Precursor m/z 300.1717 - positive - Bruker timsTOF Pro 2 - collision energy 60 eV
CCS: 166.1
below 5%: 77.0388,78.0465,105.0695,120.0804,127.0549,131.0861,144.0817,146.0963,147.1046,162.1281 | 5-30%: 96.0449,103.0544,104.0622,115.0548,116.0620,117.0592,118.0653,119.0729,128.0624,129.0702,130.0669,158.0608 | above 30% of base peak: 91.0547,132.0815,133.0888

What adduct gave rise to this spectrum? [M+H]+. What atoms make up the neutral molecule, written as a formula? C17H21N3O2. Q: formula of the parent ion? C17H22N3O2+. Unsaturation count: 9. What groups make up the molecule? urea; benzene ring. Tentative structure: Cc1cc(CNC(=O)N(C)CC2(c3ccccc3)CC2)on1.
